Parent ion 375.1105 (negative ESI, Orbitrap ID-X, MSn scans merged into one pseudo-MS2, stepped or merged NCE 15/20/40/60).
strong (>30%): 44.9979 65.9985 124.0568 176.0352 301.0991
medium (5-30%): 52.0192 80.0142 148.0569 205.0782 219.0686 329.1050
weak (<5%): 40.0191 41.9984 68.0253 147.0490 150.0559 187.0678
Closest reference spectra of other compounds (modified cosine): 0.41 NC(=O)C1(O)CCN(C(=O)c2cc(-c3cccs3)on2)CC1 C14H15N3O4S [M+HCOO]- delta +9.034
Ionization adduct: [M+HCOO]-
Formula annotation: C16H15FN4O3
Annotated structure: c1(C(=O)Nc2cccc(F)c2C)cn(CC(O)c2ccco2)nn1
